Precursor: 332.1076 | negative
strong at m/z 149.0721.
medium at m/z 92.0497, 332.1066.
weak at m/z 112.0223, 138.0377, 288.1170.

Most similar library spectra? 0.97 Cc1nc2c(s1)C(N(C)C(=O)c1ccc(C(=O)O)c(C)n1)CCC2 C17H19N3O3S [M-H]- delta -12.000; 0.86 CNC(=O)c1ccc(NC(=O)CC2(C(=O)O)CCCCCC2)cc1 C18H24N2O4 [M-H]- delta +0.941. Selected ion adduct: [M-H]-. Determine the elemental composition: C16H19N3O3S. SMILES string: Cc1nc(C)c(C(C)N(C)C(=O)c2ccc(C(=O)O)c(C)n2)s1. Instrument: Bruker timsTOF Pro 2. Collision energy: 20/40/60 eV combined. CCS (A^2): 198.4.
